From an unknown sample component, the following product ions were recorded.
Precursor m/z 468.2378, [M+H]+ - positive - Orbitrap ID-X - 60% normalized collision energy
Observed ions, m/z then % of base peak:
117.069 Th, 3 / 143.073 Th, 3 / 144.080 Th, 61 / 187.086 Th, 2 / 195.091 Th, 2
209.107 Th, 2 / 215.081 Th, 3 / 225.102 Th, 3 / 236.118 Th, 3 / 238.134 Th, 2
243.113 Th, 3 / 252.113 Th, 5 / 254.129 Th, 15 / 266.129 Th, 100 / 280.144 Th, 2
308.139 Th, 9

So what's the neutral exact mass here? 467.2321
Identify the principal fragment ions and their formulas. 266.129 C16H16N3O+; 254.129 C15H16N3O+; 144.080 C10H10N+
Assign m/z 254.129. C15H16N3O+
Which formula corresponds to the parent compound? C28H29N5O2
Which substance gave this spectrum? N-[2-(1H-INDOL-3-YL)ETHYL]-3-{6-METHOXY-3,4-DIMETHYL-1-PHENYL-1H-PYRAZOLO[3,4-B]PYRIDIN-5-YL}PROPANAMIDE
Identify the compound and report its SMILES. COc1nc2c(c(C)nn2-c2ccccc2)c(C)c1CCC(=O)NCCc1c[nH]c2ccccc12
